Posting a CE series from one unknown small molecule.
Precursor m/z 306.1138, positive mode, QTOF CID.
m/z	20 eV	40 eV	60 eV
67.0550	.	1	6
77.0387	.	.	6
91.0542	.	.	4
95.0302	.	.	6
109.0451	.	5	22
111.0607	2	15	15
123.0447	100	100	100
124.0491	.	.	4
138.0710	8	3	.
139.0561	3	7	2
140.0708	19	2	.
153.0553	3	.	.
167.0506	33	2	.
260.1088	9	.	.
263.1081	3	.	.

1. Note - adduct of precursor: [M+H]+
2. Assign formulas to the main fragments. 167.0506 C9H8FO2+, 140.0708 C7H10NO2+, 111.0607 C7H8F+, 109.0451 C7H6F+
3. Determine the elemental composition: C16H16FNO4
4. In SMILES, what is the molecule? Cc1cc(C)c(C(=O)NC(C(=O)O)c2ccc(F)c(C)c2)o1
